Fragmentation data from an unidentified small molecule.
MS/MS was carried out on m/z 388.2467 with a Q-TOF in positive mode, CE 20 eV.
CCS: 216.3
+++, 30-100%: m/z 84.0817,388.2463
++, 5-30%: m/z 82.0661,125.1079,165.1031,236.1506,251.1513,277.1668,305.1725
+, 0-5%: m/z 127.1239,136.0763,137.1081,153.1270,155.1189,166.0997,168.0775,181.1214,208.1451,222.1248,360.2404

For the [M+H]+ case the neutral comes to 388.2467 - 1.0073 = 387.2394 Da.
Elemental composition C19H29N7O2 (+3.0 ppm, RDBE 9), picked from 39 formulas within 10 ppm.
My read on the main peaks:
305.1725 C14H21N6O2+, loss of C5H9N
165.1031 C9H13N2O+, loss of C10H17N5O
125.1079 C7H13N2+, loss of C12H17N5O2
84.0817 C5H10N+, loss of C14H20N6O2; tetrahydropyridinium (piperidine type)
82.0661 C5H8N+, loss of C14H22N6O2
Each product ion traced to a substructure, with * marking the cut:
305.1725 *n1nnc(C(=O)NC(C)c2nc(C3CCCCC3)no2)c1C
165.1031 *C(*)c1nc(C2CCCCC2)no1
84.0817 *C1CCNCC1
82.0661 *C1CCNCC1
These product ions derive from Cc1c(C(=O)NC(C)c2nc(C3CCCCC3)no2)nnn1C1CCNCC1, molecular formula C19H29N7O2.
